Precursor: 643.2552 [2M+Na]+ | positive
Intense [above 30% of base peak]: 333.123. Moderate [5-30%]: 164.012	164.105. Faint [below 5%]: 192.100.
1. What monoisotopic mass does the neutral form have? 310.1329
2. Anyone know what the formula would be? C15H19FN2O4
3. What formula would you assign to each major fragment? 164.105 C8H15NNaO+
4. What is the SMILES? CCOC1CC(NC(=O)c2ccc(F)cn2)(C(=O)O)C1(C)C
5. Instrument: Bruker timsTOF Pro 2
6. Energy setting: 40 eV
7. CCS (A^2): 255.5
